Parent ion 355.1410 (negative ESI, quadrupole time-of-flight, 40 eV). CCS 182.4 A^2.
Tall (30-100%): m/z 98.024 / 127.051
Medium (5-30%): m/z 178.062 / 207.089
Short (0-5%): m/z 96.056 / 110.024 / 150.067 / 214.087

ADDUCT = [M-H]-
NEUTRAL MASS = 356.1485
CANDIDATE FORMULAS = C18H20N4O4 (-0.5 ppm), C18H23ClF2N2O (+4.4 ppm), C16H25FN4S2 (-6.2 ppm), C17H31Cl2FS (-7.0 ppm), C19H18F2N4O (+9.6 ppm); 70 CHNOPSFCl formulas within 10 ppm
FORMULA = C18H20N4O4
FRAGMENTS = 207.089 C9H11N4O2-, 178.062 C8H8N3O2-, 127.051 C5H7N2O2-, 98.024 C4H4NO2-
SMILES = O=C(O)Cn1ccc(NC(=O)C2CC(=O)N(CCc3ccccc3)C2)n1
NAME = 2-{3-[5-oxo-1-(2-phenylethyl)pyrrolidine-3-amido]-1H-pyrazol-1-yl}acetic acid
